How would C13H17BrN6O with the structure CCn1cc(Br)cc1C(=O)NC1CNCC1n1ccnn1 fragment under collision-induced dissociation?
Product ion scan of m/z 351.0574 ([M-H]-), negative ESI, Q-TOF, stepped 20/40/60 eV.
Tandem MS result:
78.920[376] (Br-); 81.048[40] (C4H5N2-); 124.088[174] (C6H10N3-); 143.946[902] (C4H3BrN-); 150.067[198] (C7H8N3O-); 178.072[29] (C7H8N5O-); 197.954[21] (C7H5BrNO-); 295.020[132] (C11H12BrN4O-); 323.053[154] (C13H16BrN4O-); 351.057[1000] (C13H16BrN6O-)
Ion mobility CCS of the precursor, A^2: 173.1
